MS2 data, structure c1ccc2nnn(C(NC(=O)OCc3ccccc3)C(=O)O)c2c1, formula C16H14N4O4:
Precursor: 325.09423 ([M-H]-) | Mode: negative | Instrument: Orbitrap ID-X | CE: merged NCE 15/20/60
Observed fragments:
41.99805 34
100.00377 2
107.04985 6
118.04066 62
135.04497 3
173.04646 54
206.04545 100
217.03601 10
